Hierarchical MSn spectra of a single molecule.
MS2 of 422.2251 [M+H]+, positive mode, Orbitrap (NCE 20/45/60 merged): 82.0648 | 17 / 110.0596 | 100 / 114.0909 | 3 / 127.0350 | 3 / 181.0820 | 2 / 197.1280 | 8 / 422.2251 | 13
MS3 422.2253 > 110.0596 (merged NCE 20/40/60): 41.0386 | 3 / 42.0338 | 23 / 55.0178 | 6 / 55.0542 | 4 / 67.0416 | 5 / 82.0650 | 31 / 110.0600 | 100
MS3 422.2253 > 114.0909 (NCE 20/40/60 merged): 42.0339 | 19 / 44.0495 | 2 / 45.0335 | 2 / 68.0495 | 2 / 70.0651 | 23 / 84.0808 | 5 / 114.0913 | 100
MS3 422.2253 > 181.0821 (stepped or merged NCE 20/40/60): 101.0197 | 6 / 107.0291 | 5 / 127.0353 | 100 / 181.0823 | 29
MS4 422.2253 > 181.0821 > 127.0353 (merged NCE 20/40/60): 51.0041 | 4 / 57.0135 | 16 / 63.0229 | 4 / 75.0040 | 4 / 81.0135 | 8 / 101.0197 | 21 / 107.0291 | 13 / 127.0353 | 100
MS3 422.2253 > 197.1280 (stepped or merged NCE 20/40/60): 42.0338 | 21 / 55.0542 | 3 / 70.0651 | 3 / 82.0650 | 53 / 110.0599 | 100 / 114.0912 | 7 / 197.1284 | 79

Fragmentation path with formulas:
C22H30F2N3O3+ -(C16H22F2N2O2)-> C6H8NO+
C22H30F2N3O3+ -(C16H18F2N2O2)-> C6H12NO+
C22H30F2N3O3+ -(C11H19N3O3)-> C11H11F2+ -(C4H6)-> C7H5F2+
C22H30F2N3O3+ -(C12H13F2NO)-> C10H17N2O2+
{"formula": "C22H29F2N3O3", "smiles": "O=C1CC(NC(=O)C2(c3ccc(F)cc3F)CCCC2)CN1CCN1CCOCC1"}
